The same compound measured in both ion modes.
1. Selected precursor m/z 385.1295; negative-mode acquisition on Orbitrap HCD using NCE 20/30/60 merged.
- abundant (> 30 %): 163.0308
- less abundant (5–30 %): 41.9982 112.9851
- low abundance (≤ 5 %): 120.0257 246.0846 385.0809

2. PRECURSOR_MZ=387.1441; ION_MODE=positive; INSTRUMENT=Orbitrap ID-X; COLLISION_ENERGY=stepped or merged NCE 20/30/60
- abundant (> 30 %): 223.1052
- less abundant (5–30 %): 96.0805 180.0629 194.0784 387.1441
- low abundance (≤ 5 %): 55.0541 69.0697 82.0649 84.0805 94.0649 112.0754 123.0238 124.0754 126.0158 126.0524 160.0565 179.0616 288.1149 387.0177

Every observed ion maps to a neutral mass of 386.1368 from 385.1295 as [M-H]-, 386.1368 from 387.1441 as [M+H]+.
1. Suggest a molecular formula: C17H18F4N4O2
2. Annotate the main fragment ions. from the [M-H]- precursor, 163.0308 C8H4FN2O-, 41.9982 CNO-
3. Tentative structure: O=C(NCC(F)(F)F)C1CCN(Cc2noc(-c3ccc(F)cc3)n2)CC1
